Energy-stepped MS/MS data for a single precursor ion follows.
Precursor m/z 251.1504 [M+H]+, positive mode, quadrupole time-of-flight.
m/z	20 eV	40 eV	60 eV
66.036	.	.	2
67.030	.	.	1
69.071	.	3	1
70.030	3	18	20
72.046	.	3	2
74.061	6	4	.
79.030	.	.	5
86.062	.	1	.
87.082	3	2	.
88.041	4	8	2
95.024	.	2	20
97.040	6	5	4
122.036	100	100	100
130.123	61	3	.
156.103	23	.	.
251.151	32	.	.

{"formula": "C12H18N4O2", "smiles": "CC(C)C1CN(C(=O)Nc2ccnnc2)CCO1"}
